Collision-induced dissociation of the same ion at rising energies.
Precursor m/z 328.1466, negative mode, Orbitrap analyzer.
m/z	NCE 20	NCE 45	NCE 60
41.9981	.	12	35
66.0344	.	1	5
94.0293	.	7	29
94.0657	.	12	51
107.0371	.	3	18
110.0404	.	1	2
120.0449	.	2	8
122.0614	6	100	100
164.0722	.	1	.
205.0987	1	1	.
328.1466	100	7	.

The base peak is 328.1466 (C18H19FN3O2-) when the collision energy is low and 122.0614 (C7H8NO-) when it is high.
{"adduct": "[M-H]-", "fragments": "122.0614 C7H8NO-; 107.0371 C6H5NO-; 94.0657 C6H8N-; 94.0293 C5H4NO-; 41.9981 CNO-", "formula": "C18H20FN3O2", "smiles": "CCc1cc(C(=O)NC2CCN(c3ccccc3F)C2)cc(=O)[nH]1"}
